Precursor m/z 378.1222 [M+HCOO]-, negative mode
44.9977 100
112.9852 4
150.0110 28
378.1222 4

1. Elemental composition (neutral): C17H20ClN3O2
2. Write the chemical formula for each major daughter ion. 150.0110 C8H5ClN-
3. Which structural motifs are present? amide; benzene ring; indole; piperidine; aryl chloride
4. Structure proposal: NC(=O)C1CCCN(C(=O)CCn2ccc3cc(Cl)ccc32)C1
5. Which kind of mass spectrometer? Orbitrap ID-X
6. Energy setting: 15% (normalized)
